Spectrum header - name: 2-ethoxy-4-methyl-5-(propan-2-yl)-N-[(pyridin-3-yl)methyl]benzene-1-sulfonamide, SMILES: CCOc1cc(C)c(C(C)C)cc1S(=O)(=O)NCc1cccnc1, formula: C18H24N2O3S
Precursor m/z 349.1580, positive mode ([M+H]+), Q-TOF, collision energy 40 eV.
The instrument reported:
High: 107.061 / 197.064 / 135.081 / 92.049
Mid: 105.070 / 109.076 / 182.040 / 121.101 / 133.065 / 149.096 / 79.041 / 148.088
Ion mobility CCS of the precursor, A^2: 192.0
